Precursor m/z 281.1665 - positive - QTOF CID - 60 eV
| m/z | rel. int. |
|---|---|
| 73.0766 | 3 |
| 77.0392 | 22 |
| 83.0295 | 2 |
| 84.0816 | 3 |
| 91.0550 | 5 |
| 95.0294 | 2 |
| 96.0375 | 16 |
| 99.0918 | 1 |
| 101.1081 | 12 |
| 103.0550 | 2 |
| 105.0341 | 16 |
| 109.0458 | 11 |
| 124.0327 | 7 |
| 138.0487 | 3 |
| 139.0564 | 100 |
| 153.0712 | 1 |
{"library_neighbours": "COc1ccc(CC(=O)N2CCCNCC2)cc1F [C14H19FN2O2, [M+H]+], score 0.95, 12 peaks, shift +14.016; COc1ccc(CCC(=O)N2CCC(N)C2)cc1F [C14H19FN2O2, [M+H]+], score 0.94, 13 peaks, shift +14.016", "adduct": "[M+H]+", "candidate_formulas": "C15H21FN2O2 (+1.8 ppm), C12H22F2N2O3 (-2.2 ppm), C14H26ClFO2 (-4.7 ppm); 12 CHNOPSFCl formulas within 10 ppm", "formula": "C15H21FN2O2", "diagnostic_ions": "109.0458 = fluorobenzyl", "smiles": "c1(OC)ccc(CCC(=O)N2CCCNCC2)cc1F"}
